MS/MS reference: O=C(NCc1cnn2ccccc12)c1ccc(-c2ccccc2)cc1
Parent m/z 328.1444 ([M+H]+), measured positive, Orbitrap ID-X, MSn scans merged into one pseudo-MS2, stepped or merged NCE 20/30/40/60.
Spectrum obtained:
```
(51.023 32)
(78.034 38)
(96.044 51)
(104.049 98) "C7H6N+"
(119.060 8) "C7H7N2+"
(131.060 100) "C8H7N2+"
(152.062 11) "C12H8+"
(181.065 8) "C13H9O+"
```
